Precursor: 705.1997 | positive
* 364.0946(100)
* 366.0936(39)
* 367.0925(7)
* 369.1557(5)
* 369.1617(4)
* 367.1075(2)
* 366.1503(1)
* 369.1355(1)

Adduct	[2M+Na]+
Formula	C17H16ClN5O
Rdbe	12
Instrument	Bruker timsTOF Pro 2
Collision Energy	stepped 20/40/60 eV
Ccs	250.7
